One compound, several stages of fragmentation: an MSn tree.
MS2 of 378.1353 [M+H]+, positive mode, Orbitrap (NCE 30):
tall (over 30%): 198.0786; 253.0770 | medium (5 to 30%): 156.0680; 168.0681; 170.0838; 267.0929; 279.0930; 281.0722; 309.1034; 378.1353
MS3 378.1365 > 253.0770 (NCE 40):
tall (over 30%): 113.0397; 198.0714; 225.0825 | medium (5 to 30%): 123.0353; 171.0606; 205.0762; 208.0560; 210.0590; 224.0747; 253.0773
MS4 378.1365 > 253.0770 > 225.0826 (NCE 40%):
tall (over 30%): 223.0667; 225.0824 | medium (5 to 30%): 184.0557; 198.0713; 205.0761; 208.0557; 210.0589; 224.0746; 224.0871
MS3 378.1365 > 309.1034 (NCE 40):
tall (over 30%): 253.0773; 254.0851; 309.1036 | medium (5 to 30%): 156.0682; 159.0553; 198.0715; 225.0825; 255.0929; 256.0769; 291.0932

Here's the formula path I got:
C20H17FN5O2+ -(C5H7N3O)-> C15H10FN2O+ -(CO)-> C14H10FN2+
C20H17FN5O2+ -(C2H3N3)-> C18H14FN2O2+
- Molecular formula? C20H16FN5O2
- Compound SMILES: O=C(CCn1ccnn1)Nc1ccc(Oc2ccc(F)cc2)c2ccncc12
